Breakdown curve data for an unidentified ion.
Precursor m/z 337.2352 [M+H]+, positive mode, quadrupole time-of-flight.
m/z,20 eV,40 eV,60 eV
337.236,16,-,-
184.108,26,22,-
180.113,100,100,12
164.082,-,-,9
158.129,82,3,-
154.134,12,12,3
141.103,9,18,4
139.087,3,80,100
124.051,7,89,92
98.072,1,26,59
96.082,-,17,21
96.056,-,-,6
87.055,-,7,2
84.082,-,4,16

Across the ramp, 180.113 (C9H14N3O+) is the base peak at the low end and 139.087 (C7H11N2O+) at the high end.
1. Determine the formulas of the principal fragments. 184.108 C8H14N3O2+; 180.113 C9H14N3O+; 158.129 C7H16N3O+; 154.134 C8H16N3+; 141.103 C7H13N2O+; 139.087 C7H11N2O+; 124.051 C5H6N3O+; 98.072 C4H8N3+
2. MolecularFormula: C16H28N6O2
3. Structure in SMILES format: C(C)(C)(C)c1cc(NC(=O)NC2CCN(CC(N)=O)CC2)n(C)n1
